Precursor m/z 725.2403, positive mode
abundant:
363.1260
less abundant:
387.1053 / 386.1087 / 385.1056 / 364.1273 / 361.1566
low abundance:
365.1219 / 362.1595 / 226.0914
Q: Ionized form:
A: [2M+H]+
Q: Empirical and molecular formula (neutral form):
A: C15H18N6O3S
Q: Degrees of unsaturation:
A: 10
Q: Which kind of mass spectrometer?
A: Bruker timsTOF Pro 2
Q: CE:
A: 20 eV
Q: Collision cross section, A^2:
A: 255.2
